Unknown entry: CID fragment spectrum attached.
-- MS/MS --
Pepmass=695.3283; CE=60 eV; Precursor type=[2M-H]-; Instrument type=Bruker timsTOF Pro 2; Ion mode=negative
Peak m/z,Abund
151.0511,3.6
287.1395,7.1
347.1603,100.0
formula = C18H24N2O5
smiles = COc1cc(C)cnc1C(=O)N1CCC(C2CCC(C(=O)O)O2)CC1
name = (2R,5S)-5-[1-(3-methoxy-5-methylpyridine-2-carbonyl)piperidin-4-yl]oxolane-2-carboxylic acid
